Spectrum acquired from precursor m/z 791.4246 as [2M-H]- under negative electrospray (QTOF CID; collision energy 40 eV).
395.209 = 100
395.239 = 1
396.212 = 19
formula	C22H28N4O3
precursor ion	C44H55N8O6-
fragments	395.209 C22H27N4O3-
